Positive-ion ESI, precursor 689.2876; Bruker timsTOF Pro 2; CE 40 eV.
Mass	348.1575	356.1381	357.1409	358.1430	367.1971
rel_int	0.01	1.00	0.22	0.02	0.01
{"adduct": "[2M+Na]+", "neutral_mass": "333.1489", "formula": "C17H20FN3O3", "fragments": "356.1381 C17H20FN3NaO3+"}
